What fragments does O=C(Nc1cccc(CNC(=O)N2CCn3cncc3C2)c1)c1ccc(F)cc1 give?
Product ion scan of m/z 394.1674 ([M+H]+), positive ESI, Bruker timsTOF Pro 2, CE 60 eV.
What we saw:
[[71.061, 11], [80.049, 7], [81.045, 93], [83.061, 7], [95.030, 48], [95.061, 16], [97.077, 15], [107.062, 7], [123.025, 100], [124.088, 97], [132.045, 75], [253.078, 7]]
Ion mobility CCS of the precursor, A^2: 188.3
